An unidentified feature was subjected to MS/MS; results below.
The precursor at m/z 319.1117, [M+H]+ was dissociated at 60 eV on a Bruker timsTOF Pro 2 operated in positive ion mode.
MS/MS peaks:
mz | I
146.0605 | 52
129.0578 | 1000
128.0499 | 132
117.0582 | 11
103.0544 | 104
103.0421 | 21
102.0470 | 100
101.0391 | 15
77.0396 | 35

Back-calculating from [M+H]+, 319.1117 - 1.0073 yields a neutral mass of 318.1044 Da.
Accurate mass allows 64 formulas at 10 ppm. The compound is C16H18N2O3S (+1.9 ppm, 9 rings plus double bonds).
Top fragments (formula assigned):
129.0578 C9H7N+, loss of C7H12NO3S
128.0499 C9H6N+, loss of C7H13NO3S
77.0396 C6H5+, loss of C10H14N2O3S; phenyl
The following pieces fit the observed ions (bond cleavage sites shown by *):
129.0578 *c1cccc2ccncc12
128.0499 *c1cccc2ccncc12
The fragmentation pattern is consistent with O=S(=O)(c1cccc2ccncc12)N1CCC2(CCOC2)C1, formula C16H18N2O3S.
